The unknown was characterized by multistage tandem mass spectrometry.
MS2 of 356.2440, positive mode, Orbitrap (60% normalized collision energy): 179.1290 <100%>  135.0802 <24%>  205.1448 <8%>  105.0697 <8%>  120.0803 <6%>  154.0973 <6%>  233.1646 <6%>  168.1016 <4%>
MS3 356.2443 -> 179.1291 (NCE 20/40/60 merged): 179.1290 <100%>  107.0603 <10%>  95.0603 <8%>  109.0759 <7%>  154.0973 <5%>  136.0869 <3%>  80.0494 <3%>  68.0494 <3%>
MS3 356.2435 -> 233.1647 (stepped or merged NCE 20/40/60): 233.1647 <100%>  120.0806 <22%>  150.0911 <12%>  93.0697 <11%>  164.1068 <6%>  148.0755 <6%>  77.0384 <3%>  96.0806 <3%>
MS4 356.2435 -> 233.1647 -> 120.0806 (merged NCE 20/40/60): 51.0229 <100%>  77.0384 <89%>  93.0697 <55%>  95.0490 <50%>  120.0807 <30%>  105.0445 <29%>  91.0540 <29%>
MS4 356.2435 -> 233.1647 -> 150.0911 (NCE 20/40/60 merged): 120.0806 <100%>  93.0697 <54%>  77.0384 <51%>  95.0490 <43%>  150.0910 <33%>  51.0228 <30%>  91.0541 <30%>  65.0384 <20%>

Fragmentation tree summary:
C20H30N5O+ -(C11H15NO)-> C9H15N4+
- Name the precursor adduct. [M+H]+
- What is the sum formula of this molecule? C20H29N5O
- Identify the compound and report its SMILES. COc1ccc(CCN2CCN(c3nc(C)cc(N(C)C)n3)CC2)cc1
